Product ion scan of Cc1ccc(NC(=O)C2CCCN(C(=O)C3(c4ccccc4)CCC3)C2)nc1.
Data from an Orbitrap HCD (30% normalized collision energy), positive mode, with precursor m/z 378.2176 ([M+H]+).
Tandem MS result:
+++ [>30%]: m/z 112.0753 [C6H10NO+],131.0852 [C10H11+],242.1538 [C16H20NO+]
++ [5-30%]: m/z 84.0804 [C5H10N+],109.0757 [C6H9N2+],220.1443 [C12H18N3O+],270.1488 [C17H20NO2+],378.2177 [C23H28N3O2+]
+ [<5%]: m/z 202.1336 [C12H16N3+],226.1595 [C16H20N+]
